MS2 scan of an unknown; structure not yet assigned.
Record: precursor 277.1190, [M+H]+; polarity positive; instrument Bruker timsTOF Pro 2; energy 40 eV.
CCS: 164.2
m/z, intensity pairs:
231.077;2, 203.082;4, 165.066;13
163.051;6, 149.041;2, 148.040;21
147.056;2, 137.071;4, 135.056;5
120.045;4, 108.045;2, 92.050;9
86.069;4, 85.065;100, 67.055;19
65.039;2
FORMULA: C14H16N2O4
SMILES: O=C1COc2c(cccc2NC(=O)C2CCCCO2)N1
